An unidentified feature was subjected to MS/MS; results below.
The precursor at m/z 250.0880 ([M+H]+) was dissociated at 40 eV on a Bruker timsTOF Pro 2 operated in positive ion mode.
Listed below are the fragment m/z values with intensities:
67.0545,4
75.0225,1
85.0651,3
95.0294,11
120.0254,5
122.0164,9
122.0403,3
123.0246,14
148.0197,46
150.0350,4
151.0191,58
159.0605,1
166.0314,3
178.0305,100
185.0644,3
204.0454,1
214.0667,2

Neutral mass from [M+H]+: 250.0880 - 1.0073 = 249.0807 Da.
Elemental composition C13H12FNO3 (+2.4 ppm, RDBE 8), picked from 19 formulas within 10 ppm.
Annotated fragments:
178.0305 C9H5FNO2+, loss of C4H8O
151.0191 C8H4FO2+, loss of C5H9NO
148.0197 C8H3FNO+, loss of C5H10O2
123.0246 C7H4FO+, loss of C6H9NO2
122.0164 C7H3FO+, loss of C6H10NO2
120.0254 C7H3FN+, loss of C6H10O3
95.0294 C6H4F+, loss of C7H9NO3
Candidate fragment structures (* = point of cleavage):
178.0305 *CN1C(=O)c2ccc(F)cc2C1=O
151.0191 *C(=O)c1ccc(F)cc1C(*)=O
95.0294 *c1ccc(F)cc1*
What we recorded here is 5-fluoro-2-[(oxolan-3-yl)methyl]-2,3-dihydro-1H-isoindole-1,3-dione, with formula C13H12FNO3 and SMILES O=C1c2ccc(F)cc2C(=O)N1CC1CCOC1.
